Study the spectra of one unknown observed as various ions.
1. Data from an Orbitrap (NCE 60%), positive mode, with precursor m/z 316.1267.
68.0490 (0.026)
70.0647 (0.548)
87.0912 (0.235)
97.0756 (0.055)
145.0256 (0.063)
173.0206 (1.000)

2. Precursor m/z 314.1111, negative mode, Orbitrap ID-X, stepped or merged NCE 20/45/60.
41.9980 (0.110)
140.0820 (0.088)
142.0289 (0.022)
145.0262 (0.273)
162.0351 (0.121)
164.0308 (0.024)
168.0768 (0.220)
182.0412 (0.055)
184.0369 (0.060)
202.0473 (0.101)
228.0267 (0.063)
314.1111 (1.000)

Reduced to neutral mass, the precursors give 315.1194 from 316.1267 as [M+H]+; 315.1184 from 314.1111 as [M-H]-.
- Top-ranked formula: C14H16F3N3O2
- Determine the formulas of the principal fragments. from the [M-H]- precursor, 184.0369 C9H5F3N-; 168.0768 C7H10N3O2-; 145.0262 C7H4F3-; 140.0820 C6H10N3O-; 41.9980 CNO-
- SMILES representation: O=C(CNC(=O)c1cccc(C(F)(F)F)c1)NC1CCNC1
